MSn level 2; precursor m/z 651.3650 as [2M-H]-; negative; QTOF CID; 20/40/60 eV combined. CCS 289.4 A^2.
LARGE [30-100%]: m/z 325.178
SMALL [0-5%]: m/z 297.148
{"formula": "C17H22N6O", "smiles": "C1CC(c2nc(C)cc(N3CCC(c4cc(O)nc(N)n4)C3)n2)C1"}
